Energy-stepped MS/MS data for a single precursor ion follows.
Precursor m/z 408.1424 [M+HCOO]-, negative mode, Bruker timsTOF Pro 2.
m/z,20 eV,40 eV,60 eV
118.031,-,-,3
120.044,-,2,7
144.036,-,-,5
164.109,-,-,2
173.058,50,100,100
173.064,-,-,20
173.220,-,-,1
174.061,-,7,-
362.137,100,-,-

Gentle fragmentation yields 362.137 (C20H19F3NO2-) as the main ion, while stronger fragmentation makes 173.058 (C9H8F3-) the main ion.
Which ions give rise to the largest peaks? 362.137 C20H19F3NO2-; 173.058 C9H8F3-
What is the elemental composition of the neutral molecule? C20H20F3NO2
Proposed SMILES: c1(CC(F)(F)F)cccc(CC(=O)NC2c3ccccc3OCC2C)c1
